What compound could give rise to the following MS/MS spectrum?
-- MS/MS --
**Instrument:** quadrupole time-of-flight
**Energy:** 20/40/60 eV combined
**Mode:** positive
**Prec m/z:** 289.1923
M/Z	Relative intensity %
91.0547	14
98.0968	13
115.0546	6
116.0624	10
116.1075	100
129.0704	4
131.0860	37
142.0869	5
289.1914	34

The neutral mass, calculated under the [M+H]+ assumption, is 289.1923 - 1.0073 = 288.1850 Da.
Candidates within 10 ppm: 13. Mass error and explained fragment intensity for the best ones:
C14H25FN2O3 +0.4 ppm, 62%
C17H24N2O2 +4.3 ppm, 100%
C7H22F2N8O2 +5.7 ppm, 53%
C14H28N2O2S -7.4 ppm, 62%
C10H21FN8O +9.7 ppm, 73%
The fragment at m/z 142.0869 argues against C10H21FN8O, since only C17H24N2O2 gives a fit, namely C7H12NO2+.
Note: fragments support C17H24N2O2 best. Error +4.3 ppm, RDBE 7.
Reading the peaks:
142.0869 C7H12NO2+, loss of C10H13N
131.0860 C10H11+, loss of C7H14N2O2
129.0704 C10H9+, loss of C7H16N2O2
116.1075 C6H14NO+, loss of C11H11NO
116.0624 C9H8+, loss of C8H17N2O2
115.0546 C9H7+, loss of C8H18N2O2
98.0968 C6H12N+, loss of C11H13NO2
91.0547 C7H7+, loss of C10H18N2O2; benzyl/tropylium
Substructure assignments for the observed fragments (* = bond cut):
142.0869 *C(=O)N1CCC(C)C1CO
131.0860 *Cc1ccc2c(c1)CCC2
129.0704 *Cc1ccc2c(c1)CCC2
116.1075 *N1CCC(C)C1CO
Annotation: CC1CCN(C(=O)NCc2ccc3c(c2)CCC3)C1CO, C17H24N2O2
